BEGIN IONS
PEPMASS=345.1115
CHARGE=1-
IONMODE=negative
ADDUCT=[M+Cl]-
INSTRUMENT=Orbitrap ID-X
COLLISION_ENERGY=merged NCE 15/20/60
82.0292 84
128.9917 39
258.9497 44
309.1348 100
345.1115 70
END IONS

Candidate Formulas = C12H18F4N4O (+1.4 ppm), C17H18N4O2 (-2.8 ppm), C11H23ClN4O4 (+4.2 ppm); 16 CHNOPSFCl formulas within 5 ppm
Formula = C17H18N4O2
Fragments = 309.1348 C17H17N4O2-; 82.0292 C4H4NO-
Neutral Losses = ClH (hydrogen chloride) to 309.1348
Smiles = Cc1onc(-c2ccccc2)c1C(=O)NCCCn1ccnc1
